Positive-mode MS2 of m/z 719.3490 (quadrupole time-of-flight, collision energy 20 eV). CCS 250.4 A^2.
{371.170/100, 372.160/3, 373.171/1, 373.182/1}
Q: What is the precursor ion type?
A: [2M+Na]+
Q: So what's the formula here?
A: C17H24N4O4
Q: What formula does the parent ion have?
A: C34H48N8NaO8+
Q: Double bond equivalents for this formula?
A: 8
